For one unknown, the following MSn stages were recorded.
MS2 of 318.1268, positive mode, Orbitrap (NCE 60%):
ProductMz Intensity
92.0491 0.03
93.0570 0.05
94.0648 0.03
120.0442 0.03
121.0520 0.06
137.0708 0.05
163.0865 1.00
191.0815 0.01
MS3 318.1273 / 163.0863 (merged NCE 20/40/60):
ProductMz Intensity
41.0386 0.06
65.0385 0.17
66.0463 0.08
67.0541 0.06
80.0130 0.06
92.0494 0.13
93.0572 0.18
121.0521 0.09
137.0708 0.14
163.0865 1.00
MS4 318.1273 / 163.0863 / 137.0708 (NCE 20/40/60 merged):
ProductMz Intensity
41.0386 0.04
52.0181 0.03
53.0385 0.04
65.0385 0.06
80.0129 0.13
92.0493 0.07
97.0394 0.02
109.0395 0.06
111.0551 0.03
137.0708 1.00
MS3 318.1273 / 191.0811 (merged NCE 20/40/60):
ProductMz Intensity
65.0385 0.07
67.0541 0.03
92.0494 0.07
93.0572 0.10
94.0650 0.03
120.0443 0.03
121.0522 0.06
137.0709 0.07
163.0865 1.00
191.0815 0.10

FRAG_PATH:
C16H20N3O2S+, minus C7H9NOS gives C9H11N2O+, minus C2H2 gives C7H9N2O+
C16H20N3O2S+, minus C6H9NS gives C10H11N2O2+
PRECURSOR_TYPE:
[M+H]+
So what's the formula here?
C16H19N3O2S
Molecular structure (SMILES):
CC(C(=O)NCCc1cccs1)n1nc(C2CC2)ccc1=O
